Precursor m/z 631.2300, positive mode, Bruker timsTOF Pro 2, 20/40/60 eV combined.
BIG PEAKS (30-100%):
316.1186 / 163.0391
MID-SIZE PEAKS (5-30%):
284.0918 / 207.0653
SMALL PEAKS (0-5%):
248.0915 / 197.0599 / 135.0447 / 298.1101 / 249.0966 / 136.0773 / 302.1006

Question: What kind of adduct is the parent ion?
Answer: [2M+H]+
Question: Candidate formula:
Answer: C17H17NO5
Question: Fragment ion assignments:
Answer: 316.1186 C17H18NO5+, 284.0918 C16H14NO4+, 207.0653 C11H11O4+, 163.0391 C9H7O3+
Question: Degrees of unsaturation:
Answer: 10
Question: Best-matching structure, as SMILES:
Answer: COC(=O)c1cccc(C(=O)N2CCOC(c3ccco3)C2)c1
